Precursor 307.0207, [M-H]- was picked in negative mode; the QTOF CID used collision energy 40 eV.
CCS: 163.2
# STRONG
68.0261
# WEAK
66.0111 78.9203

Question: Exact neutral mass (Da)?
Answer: 308.0273
Question: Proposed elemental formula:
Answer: C12H13BrN4O
Question: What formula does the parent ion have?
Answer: C12H12BrN4O-
Question: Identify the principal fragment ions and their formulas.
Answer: 68.0261 C2H2N3-
Question: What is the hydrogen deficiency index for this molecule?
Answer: 8
Question: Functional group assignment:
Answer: amide, benzene ring, aryl bromide
Question: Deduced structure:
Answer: CC(CC(=O)Nc1ccc(Br)cc1)n1cncn1
